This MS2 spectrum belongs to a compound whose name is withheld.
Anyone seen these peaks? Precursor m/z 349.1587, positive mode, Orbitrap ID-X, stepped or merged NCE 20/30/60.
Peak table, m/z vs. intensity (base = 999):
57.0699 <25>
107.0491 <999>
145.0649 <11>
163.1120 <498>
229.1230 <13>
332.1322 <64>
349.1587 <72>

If [M+H]+ is correct, the neutral compound is 349.1587 - 1.0073 = 348.1514 Da.
Candidates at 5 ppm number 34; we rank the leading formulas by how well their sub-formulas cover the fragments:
C18H24N2O3S +1.9 ppm, 100%
C11H24N8OS2 -0.1 ppm, 99%
C16H18F2N6O +1.2 ppm, 99%
C23H21FO2 -3.3 ppm, 96%
NOTE: C18H24N2O3S and C11H24N8OS2 tie on coverage -> reporting C18H24N2O3S (+1.9 ppm, RDBE 8)
How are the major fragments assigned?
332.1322 C18H22NO3S+, loss of ammonia (H3N)
163.1120 C11H15O+, loss of C7H10N2O2S
107.0491 C7H7O+, loss of C11H18N2O2S; hydroxybenzyl
The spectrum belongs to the C18H24N2O3S compound CCCCOc1ccc(CCC=C2SC(=O)N(CCN)C2=O)cc1.
